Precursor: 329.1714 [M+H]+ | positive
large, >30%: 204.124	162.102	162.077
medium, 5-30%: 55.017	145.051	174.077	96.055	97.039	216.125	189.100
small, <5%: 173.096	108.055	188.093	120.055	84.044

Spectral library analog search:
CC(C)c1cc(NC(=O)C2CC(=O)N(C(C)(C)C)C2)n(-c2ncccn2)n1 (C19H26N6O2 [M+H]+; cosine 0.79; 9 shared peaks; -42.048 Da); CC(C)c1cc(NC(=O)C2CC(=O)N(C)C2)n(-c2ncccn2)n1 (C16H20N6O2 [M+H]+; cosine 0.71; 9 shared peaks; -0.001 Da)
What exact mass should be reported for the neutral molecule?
328.1648
Which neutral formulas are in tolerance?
C13H24ClF3N4 (-0.1 ppm), C16H20N6O2 (-2.0 ppm), C18H23F3O2 (-2.7 ppm); 24 CHNOPSFCl formulas within 5 ppm
Formula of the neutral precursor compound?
C16H20N6O2
What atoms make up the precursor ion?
C16H21N6O2+
Key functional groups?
amide; pyrazole; pyrimidine
Title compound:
1-acetyl-N-[3-(propan-2-yl)-1-(pyrimidin-2-yl)-1H-pyrazol-5-yl]azetidine-3-carboxamide
Give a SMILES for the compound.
CC(=O)N1CC(C(=O)Nc2cc(C(C)C)nn2-c2ncccn2)C1
Instrument:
Orbitrap ID-X
Collision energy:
NCE 60
